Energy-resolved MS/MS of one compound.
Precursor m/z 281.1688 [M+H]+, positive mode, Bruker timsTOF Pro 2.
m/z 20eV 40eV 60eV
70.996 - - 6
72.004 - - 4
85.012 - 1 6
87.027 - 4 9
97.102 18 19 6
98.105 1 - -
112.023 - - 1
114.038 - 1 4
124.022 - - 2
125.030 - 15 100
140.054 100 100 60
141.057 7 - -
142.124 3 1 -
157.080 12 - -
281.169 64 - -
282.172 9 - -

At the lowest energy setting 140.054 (C7H10NS+) is the base peak; at the highest, 125.030 (C6H7NS+) is.
1. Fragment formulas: 157.080 C7H13N2S+; 140.054 C7H10NS+; 125.030 C6H7NS+; 97.102 C7H13+
2. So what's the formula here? C15H24N2OS
3. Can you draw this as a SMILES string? CCc1csc(C(C)NC(=O)C2CCC(C)CC2)n1
